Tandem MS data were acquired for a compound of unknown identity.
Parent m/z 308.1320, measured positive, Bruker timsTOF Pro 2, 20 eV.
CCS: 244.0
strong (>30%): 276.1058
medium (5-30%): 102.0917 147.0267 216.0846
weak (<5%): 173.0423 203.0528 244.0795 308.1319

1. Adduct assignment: [M+H]+
2. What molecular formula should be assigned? C16H21NO3S
3. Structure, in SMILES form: CCN(CC(OC)OC)C(=O)Cc1csc2ccccc12
